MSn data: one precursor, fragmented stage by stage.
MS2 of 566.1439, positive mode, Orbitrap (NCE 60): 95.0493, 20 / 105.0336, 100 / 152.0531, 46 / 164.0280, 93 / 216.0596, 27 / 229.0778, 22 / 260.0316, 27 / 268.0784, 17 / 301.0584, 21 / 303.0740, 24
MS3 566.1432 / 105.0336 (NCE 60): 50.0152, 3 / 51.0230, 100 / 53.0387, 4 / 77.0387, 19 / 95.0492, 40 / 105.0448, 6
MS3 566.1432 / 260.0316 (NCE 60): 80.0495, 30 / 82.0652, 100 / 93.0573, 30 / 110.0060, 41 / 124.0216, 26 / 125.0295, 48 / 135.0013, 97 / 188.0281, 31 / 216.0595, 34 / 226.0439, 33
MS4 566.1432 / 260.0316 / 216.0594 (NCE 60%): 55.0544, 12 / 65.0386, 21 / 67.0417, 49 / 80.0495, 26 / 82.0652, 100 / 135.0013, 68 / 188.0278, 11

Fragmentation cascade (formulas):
C29H24N7O2S2+, minus C22H19N7OS2 gives C7H5O+
1. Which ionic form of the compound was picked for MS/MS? [M+H]+
2. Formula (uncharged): C29H23N7O2S2
3. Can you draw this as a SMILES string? O=C(c1ccccc1)c1ccc2nc(NC(=O)c3csc(C4CCN(c5ncnc6ccsc56)CC4)n3)[nH]c2c1
